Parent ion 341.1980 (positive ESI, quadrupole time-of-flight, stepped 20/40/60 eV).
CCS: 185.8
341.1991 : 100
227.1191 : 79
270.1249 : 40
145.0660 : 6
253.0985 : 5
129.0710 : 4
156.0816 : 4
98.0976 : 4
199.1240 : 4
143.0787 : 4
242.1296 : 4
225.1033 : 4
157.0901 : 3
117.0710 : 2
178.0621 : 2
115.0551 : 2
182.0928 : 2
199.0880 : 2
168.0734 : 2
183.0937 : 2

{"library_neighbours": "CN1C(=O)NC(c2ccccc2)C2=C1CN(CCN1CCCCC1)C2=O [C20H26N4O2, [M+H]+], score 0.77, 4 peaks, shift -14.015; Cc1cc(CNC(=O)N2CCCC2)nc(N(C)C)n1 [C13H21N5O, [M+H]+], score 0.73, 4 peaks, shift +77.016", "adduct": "[M+H]+", "candidate_formulas": "C10H26FN8O2P (+2.0 ppm), C19H24N4O2 (+2.3 ppm), C14H24F4N4O (+6.2 ppm), C16H30F2O3S (+6.9 ppm), C16H25F5N2 (-9.0 ppm); 37 CHNOPSFCl formulas within 10 ppm", "formula": "C19H24N4O2", "fragments": "270.1249 C15H16N3O2+; 253.0985 C15H13N2O2+; 227.1191 C14H15N2O+; 156.0816 C11H10N+; 129.0710 C10H9+", "neutral_losses": "C4H9N (pyrrolidine) to 270.1249", "groups": "lactam; tertiary amine; urea; benzene ring; pyrrolidine", "smiles": "O=C1NC2=C(C(=O)N(CCN3CCCC3)C2)C(c2ccc(C)cc2)N1"}
